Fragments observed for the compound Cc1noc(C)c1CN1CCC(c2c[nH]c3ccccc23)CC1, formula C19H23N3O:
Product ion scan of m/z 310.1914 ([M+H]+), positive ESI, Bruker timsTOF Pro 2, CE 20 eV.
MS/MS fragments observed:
strong (>30%): 201.139 [C13H17N2+] 110.060 [C6H8NO+] 310.192 [C19H24N3O+]
medium (5-30%): 84.082 [C5H10N+] 199.123 [C13H15N2+] 68.050 [C4H6N+]
weak (<5%): 227.119 144.081 [C10H10N+] 193.134 [C11H17N2O+]
CCS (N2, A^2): 180.8
